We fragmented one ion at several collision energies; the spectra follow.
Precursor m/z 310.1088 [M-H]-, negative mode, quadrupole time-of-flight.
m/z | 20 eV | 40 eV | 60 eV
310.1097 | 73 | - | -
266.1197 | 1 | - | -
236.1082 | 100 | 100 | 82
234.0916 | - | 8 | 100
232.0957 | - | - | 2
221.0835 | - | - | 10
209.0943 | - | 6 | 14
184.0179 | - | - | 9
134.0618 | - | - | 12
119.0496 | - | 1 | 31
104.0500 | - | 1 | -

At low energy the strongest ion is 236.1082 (C16H14NO-), but at high energy 234.0916 (C16H12NO-) outgrows it.
{"fragments": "236.1082 C16H14NO-; 234.0916 C16H12NO-; 209.0943 C15H13O-; 134.0618 C8H8NO-; 119.0496 C8H7O-", "formula": "C18H17NO4", "smiles": "C1(c2cncc(-c3cccc4c3OCC4)c2)OCCC1C(=O)O"}
